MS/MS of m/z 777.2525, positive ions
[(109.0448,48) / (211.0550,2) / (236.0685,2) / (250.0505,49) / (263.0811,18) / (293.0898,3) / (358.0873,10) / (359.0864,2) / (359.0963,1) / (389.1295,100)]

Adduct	[2M+H]+
Formula	C23H17FN2O3
Fragments	389.1295 C23H18FN2O3+; 358.0873 C22H13FNO3+; 263.0811 C16H11N2O2+; 109.0448 C7H6F+
Diagnostic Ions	109.0448 = fluorobenzyl
Rdbe	16
Smiles	O=C1c2ccccc2C(=O)N1c1cccc(C(=O)N(C)Cc2cccc(F)c2)c1
Instrument	Bruker timsTOF Pro 2
Collision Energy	60 eV
Ccs	265.2
